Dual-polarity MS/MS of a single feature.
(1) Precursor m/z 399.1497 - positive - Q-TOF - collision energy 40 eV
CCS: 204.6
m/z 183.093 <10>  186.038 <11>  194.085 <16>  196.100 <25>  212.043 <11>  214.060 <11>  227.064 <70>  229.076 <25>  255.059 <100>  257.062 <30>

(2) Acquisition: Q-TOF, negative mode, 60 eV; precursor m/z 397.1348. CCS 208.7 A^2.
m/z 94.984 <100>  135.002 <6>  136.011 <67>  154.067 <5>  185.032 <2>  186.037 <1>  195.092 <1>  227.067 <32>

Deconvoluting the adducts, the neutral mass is 398.1424 from 399.1497 as [M+H]+, 398.1421 from 397.1348 as [M-H]-.
Which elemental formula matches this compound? C20H22N4O3S
Identify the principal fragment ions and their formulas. from the [M+H]+ precursor, 255.059 C14H11N2OS+; 227.064 C13H11N2S+
Best-matching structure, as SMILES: COC(=O)N1CCC(NC(=O)c2cc3c(C)nn(-c4ccccc4C)c3s2)C1
